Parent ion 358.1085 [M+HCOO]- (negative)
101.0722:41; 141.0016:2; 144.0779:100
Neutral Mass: 313.1096
Candidate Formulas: C10H20FN3O5S (-1.5 ppm), C14H15N7S (-2.1 ppm), C13H19N3O4S (+2.1 ppm), C11H21FNO6P (+4.0 ppm), C15H17F2NO4 (-7.2 ppm); 46 CHNOPSFCl formulas within 10 ppm
Formula: C13H19N3O4S
Rdbe: 6
Smiles: NC(=O)CCCNC(=O)NCCS(=O)(=O)c1ccccc1
Instrument: Bruker timsTOF Pro 2
Collision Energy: 20/40/60 eV combined
Ccs: 175.1
